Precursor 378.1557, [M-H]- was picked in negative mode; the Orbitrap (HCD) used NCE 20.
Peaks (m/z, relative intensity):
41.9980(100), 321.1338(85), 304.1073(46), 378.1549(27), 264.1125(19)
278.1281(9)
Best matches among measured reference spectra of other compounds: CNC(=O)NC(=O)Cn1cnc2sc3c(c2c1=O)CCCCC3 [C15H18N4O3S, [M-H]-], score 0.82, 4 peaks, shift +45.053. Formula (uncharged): C20H21N5O3. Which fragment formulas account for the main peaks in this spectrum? 321.1338 C18H17N4O2-; 304.1073 C18H14N3O2-; 278.1281 C17H16N3O-; 264.1125 C16H14N3O-; 41.9980 CNO-. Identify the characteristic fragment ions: 41.9980 = cyanate. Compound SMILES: CNC(=O)NC(=O)Cn1c2c(c(=O)n3nc(-c4cccc(C)c4)cc13)CCC2.
